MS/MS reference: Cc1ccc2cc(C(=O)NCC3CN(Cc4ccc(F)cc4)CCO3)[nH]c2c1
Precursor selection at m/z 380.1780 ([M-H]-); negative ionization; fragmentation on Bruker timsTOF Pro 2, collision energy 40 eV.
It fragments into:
129.058; 6 = C9H7N- / 130.067; 100 = C9H8N- / 148.056; 3 = C9H7FN- / 173.071; 4 = C10H9N2O- / 184.077; 5 = C12H10NO- / 211.088; 42 = C13H11N2O- / 213.103; 5 = C13H13N2O- / 380.177; 9 = C22H23FN3O2-
CCS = 194.7
